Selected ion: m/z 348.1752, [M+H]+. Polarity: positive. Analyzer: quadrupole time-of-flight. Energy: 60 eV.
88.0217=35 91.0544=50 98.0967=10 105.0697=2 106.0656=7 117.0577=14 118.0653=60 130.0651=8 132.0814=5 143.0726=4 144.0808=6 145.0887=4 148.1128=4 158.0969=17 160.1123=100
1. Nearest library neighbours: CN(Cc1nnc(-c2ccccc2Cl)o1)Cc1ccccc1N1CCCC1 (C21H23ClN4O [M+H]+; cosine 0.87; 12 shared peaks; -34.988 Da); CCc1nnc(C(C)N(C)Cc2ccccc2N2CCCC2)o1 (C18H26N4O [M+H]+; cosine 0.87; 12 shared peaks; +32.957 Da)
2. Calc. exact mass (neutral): 347.1667
3. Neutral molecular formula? C18H25N3O2S
4. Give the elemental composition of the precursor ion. C18H26N3O2S+
5. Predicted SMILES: CCC(=O)N1CSCC1C(=O)NCc1ccccc1N1CCCC1
